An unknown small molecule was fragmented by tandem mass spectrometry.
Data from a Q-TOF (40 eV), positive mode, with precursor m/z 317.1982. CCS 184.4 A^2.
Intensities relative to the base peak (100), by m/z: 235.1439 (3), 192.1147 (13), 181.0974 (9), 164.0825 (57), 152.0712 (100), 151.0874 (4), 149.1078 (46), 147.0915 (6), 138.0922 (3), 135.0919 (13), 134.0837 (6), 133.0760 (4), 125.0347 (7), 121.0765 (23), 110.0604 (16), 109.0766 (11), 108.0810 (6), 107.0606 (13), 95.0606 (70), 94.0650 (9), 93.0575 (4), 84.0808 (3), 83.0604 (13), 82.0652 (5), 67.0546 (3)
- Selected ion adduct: [M+H]+
- The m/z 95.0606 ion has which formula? C5H7N2+
- For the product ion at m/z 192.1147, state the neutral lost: C7H11NO
- Which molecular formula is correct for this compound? C17H24N4O2
- What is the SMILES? Cc1n[nH]cc1C1CCN(C(=O)c2cc(C(C)(C)C)on2)CC1
